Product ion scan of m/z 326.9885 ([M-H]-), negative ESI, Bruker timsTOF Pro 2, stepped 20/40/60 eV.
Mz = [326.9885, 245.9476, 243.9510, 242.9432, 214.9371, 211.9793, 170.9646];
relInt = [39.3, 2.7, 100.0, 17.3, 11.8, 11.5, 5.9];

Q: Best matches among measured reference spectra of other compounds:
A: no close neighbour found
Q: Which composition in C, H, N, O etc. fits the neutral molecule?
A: C12H10Cl2N4OS
Q: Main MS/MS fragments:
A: 243.9510 C8H4Cl2N3S-; 211.9793 C8H4Cl2N3-
Q: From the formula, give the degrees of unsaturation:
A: 9
Q: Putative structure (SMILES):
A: O=C1NCCC1Sc1n[nH]c(-c2cc(Cl)cc(Cl)c2)n1
Q: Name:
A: 3-{[5-(3,5-dichlorophenyl)-1H-1,2,4-triazol-3-yl]sulfanyl}pyrrolidin-2-one
